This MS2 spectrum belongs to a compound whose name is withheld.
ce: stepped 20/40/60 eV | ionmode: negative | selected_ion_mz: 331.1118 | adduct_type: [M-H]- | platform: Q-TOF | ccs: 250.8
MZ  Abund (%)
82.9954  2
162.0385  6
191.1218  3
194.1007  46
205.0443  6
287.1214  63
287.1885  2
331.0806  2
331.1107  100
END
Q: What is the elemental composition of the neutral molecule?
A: C17H20N2O3S
Q: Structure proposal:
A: CC1(C(=O)O)CCCN(C(=O)c2cccn2Cc2cccs2)C1
